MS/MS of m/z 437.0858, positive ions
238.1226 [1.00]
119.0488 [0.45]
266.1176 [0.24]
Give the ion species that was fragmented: [M+H]+. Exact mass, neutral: 436.0786. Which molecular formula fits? C23H21BrN2O2. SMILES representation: Cc1ccc(C(=O)NC(Cc2ccccc2)C(=O)Nc2ccc(Br)cc2)cc1. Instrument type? Orbitrap ID-X. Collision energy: 20% (normalized).
